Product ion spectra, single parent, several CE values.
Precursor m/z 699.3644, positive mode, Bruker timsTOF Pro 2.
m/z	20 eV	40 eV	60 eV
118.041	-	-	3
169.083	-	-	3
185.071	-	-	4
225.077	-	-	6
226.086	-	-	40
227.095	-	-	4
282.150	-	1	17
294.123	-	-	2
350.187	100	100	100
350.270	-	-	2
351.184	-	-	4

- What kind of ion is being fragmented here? [2M+H]+
- Formula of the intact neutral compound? C21H23N3O2
- Any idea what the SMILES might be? CC(C)(C)c1ccc(O)c(NC(=O)c2cccc(Cn3ccnc3)c2)c1
